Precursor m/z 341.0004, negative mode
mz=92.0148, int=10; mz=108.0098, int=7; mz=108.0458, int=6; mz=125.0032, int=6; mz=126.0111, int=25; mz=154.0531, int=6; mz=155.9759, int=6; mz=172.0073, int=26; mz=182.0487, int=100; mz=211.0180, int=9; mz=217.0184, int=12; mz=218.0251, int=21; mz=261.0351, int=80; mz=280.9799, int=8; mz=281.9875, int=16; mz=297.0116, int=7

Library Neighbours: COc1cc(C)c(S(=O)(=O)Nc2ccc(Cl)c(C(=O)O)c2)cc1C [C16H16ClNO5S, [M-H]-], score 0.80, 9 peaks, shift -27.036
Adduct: [M-H]-
Formula: C13H11ClN2O5S
Smiles: COc1ccc(S(=O)(=O)Nc2ccc(Cl)c(C(=O)O)c2)cn1
Instrument: Bruker timsTOF Pro 2
Collision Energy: 40 eV
Ccs: 172.9
